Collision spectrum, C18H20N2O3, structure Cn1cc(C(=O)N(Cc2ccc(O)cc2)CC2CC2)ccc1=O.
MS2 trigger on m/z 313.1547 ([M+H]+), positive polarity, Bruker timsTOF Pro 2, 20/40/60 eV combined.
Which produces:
77.040   4%, 84.045   3%, 95.013   2%, 107.050   27%, 108.047   7%, 109.053   9%, 110.061   8%, 122.061   3%, 136.040   8%, 138.055   31%, 153.066   13%, 164.059   4%, 165.066   4%, 176.107   6%, 177.066   2%, 205.098   4%, 207.113   20%, 313.155   100%
